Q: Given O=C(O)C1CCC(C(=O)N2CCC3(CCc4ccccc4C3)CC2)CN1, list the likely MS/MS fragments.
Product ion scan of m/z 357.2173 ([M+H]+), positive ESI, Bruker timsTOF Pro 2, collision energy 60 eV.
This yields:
strong, >30%: 202.1595 [C14H20N+], 82.0657 [C5H8N+]
medium, 5-30%: 143.0861 [C11H11+], 129.0700 [C10H9+], 128.0681, 117.0701 [C9H9+], 110.0602 [C6H8NO+], 98.0604 [C5H8NO+]
